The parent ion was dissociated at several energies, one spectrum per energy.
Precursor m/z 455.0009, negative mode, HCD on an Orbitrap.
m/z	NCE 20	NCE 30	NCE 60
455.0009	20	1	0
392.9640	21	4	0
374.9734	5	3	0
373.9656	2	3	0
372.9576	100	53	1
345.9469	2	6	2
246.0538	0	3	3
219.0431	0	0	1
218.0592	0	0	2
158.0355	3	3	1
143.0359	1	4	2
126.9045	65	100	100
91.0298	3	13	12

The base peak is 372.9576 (C14H6IN4O-) when the collision energy is low and 126.9045 (I-) when it is high.
ADDUCT: [M-H]-
FORMULA: C16H14FIN4O3
CLASS: Imidazopyridines
SMILES: O=C(NOCCO)c1ccc2cncn2c1Nc1ccc(I)cc1F
